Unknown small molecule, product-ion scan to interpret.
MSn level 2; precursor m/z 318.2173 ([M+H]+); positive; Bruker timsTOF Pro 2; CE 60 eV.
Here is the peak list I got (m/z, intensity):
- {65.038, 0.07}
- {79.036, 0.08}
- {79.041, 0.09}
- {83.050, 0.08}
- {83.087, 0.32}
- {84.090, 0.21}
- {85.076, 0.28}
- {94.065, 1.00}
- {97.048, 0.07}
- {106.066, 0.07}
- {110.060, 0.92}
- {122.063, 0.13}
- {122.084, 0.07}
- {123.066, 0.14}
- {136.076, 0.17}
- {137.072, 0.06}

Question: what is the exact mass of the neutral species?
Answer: 317.2103
Question: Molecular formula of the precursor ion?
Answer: C18H28N3O2+
Question: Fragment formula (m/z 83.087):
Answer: C6H11+
Question: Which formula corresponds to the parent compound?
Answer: C18H27N3O2
Question: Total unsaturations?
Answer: 7
Question: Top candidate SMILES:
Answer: Cn1ccc(CN2CCN(C(=O)C3CCCCC3)CC2)cc1=O
Question: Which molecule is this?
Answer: 4-[(4-cyclohexanecarbonylpiperazin-1-yl)methyl]-1-methyl-1,2-dihydropyridin-2-one
